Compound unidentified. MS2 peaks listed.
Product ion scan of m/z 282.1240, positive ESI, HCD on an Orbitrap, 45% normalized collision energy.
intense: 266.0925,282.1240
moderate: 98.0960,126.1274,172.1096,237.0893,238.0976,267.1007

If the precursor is [M+H]+, then M = 282.1240 - 1.0073 = 281.1167 Da.
Got 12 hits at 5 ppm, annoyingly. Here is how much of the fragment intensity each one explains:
C7H17FN7O2P +0.7 ppm, 90%
C16H15N3O2 +1.1 ppm, 90%
C8H16F5N3O2 +1.6 ppm, 90%
C8H19N5O4S +3.4 ppm, 90%
Parsimony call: C16H15N3O2 (+1.1 ppm, RDBE 11) beats C8H16F5N3O2, which covers the fragments equally but needs more heteroatom kinds.
MS2 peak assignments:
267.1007 C15H13N3O2+, loss of a methyl radical (CH3)
266.0925 C15H12N3O2+, loss of CH4
238.0976 C14H12N3O+, loss of C2H4O
Annotation: COc1cc2ncnc(Nc3ccccc3)c2cc1OC, C16H15N3O2
